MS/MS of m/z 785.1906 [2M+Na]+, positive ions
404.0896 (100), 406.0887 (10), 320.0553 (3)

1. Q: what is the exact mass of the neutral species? 381.0995
2. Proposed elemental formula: C16H19N3O6S
3. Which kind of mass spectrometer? Bruker timsTOF Pro 2
4. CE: 60 eV
5. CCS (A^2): 257.4
